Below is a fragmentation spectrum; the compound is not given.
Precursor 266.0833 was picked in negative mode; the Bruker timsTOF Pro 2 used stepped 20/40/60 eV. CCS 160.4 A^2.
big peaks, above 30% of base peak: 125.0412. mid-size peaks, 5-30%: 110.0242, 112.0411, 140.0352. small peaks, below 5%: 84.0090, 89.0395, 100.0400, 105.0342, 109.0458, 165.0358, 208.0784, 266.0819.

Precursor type [M-H]-; M(neutral) = 266.0833 + 1.0073 = 267.0906 Da.
23 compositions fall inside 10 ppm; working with C13H14FNO4 (-0.4 ppm; RDBE 7).
Observed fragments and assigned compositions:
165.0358 C9H6FO2-, loss of C4H7NO2
140.0352 C6H6NO3-, loss of C7H7FO
125.0412 C7H6FO-, loss of C6H7NO3
110.0242 C5H4NO2-, loss of C8H9FO2
105.0342 C7H5O-, loss of C6H8FNO3
Spectrum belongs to 1-[2-(2-fluoro-5-methylphenoxy)acetamido]cyclopropane-1-carboxylic acid (C13H14FNO4); structure given as Cc1ccc(F)c(OCC(=O)NC2(C(=O)O)CC2)c1.
